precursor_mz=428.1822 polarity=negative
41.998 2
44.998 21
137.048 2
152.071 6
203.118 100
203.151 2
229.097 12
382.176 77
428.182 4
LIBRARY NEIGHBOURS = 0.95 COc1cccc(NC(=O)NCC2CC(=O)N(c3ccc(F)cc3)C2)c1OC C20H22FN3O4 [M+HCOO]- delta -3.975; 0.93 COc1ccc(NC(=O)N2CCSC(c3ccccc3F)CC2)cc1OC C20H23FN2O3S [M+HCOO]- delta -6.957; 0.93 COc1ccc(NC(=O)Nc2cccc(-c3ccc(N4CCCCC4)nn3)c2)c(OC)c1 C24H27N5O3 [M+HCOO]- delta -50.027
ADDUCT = [M+HCOO]-
NEUTRAL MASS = 383.1845
CANDIDATE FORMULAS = C11H23F2N9O4 (-0.3 ppm), C21H25N3O4 (-1.3 ppm), C15H26N7O3P (+1.4 ppm), C14H31ClN5O3P (-3.4 ppm), C15H31Cl2N5O2 (-3.9 ppm); 34 CHNOPSFCl formulas within 5 ppm
FORMULA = C21H25N3O4
NEUTRAL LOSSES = CH2O2 (formic acid from the adduct) to 382.176
GROUPS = lactam, methoxy, urea, benzene ring
SMILES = COc1ccc(NC(=O)NCC2CC(=O)N(c3ccc(C)cc3)C2)cc1OC
INSTRUMENT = Orbitrap ID-X
COLLISION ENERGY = NCE 15%
